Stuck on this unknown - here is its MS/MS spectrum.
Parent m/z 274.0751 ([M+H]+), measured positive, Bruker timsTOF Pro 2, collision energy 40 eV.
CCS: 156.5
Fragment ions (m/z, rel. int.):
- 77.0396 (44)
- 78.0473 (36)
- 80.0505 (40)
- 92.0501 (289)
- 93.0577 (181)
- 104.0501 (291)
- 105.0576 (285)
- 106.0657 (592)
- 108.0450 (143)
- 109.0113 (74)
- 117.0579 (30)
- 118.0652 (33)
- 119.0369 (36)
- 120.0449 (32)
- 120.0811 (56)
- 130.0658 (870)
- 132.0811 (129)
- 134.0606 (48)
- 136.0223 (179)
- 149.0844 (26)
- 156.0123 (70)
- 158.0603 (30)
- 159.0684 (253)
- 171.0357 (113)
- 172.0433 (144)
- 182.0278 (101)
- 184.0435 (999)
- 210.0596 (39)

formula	C11H15NO5S
smiles	CC(O)(CNc1ccccc1S(C)(=O)=O)C(=O)O
